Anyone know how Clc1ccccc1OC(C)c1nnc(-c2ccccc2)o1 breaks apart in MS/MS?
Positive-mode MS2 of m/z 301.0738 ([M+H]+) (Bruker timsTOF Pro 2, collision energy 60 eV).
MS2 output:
# S (over 30%)
77.039, 91.042, 105.034, 118.053
# M (5 to 30%)
91.054, 115.055, 130.066, 173.072
CCS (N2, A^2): 166.9
